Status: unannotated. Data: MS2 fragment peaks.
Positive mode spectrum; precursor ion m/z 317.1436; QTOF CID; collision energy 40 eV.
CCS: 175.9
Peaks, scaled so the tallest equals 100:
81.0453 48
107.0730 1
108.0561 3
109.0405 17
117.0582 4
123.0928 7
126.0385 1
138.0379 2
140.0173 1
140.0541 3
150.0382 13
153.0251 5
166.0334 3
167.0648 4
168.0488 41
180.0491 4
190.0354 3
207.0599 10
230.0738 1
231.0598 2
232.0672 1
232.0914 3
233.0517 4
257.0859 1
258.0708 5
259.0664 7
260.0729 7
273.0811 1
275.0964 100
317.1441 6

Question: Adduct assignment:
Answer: [M+H]+
Question: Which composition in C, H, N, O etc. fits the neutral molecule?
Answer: C16H20N4OS
Question: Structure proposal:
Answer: CC(C)c1csc2nc(Cc3ccn(C(C)C)n3)[nH]c(=O)c12
Question: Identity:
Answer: 5-(propan-2-yl)-2-{[1-(propan-2-yl)-1H-pyrazol-3-yl]methyl}-3H,4H-thieno[2,3-d]pyrimidin-4-one
